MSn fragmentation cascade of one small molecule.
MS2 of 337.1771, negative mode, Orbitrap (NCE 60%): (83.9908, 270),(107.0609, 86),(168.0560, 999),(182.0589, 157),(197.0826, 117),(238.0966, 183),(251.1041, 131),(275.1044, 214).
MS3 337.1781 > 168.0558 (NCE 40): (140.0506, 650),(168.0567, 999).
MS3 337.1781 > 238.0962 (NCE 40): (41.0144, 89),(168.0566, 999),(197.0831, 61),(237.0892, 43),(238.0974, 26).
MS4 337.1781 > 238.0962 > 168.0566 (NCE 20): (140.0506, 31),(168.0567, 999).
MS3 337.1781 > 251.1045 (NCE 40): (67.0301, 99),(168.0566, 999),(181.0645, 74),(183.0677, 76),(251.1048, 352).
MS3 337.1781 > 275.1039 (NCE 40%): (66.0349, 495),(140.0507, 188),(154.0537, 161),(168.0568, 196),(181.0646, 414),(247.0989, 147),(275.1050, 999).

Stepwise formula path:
C18H21N6O- -(C6H11O)-> C12H10N6-
C18H21N6O- -(C5H10O)-> C13H11N6-
C18H21N6O- -(C3H10O)-> C15H11N6-
Anyone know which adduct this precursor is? [M-H]-. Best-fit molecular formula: C18H22N6O. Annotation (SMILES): COC1CCN(c2nnc(-c3cc(-c4ccccc4)n[nH]3)n2C)CC1.
